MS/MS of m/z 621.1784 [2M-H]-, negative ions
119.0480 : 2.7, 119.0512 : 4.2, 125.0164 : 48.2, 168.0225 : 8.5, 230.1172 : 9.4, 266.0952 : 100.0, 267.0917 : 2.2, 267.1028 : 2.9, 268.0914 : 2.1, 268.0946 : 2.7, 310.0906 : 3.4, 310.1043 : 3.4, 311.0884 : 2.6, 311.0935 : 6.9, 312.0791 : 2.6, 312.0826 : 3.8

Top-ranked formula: C15H18ClNO4
Structure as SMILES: Cc1cc(C(=O)NC(C(=O)O)C2CCOCC2)ccc1Cl
Compound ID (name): 2-[(4-chloro-3-methylphenyl)formamido]-2-(oxan-4-yl)acetic acid
Instrument: Bruker timsTOF Pro 2
Which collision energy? 60 eV
CCS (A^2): 247.3
